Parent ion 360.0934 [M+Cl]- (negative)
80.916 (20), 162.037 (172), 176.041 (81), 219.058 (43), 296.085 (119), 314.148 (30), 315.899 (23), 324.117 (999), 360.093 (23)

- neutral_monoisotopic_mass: 325.1249
- Neutral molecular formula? C18H19N3OS
- Annotate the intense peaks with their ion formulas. 324.117 C18H18N3OS-
- What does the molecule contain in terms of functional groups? benzene ring, thiophene, pyrimidine
- Identify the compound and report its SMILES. Cn1c(NCc2ccccc2)nc2sc3c(c2c1=O)CCCC3
- Instrument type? Orbitrap ID-X
- Energy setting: merged NCE 15/20/60
